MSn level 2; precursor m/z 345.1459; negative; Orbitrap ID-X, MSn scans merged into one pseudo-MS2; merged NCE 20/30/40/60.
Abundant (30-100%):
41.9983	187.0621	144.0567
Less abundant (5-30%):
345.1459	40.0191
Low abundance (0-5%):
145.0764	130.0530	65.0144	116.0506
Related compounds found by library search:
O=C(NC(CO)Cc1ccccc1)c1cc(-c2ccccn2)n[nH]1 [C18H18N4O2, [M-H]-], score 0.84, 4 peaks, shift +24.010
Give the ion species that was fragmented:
[M-H]-
So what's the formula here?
C19H18N6O
Give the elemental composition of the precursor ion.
C19H17N6O-
What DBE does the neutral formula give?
14
Canonical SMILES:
c1(C(=O)NCCc2nc3ccccc3n2C)cc(-c2ccccn2)n[nH]1
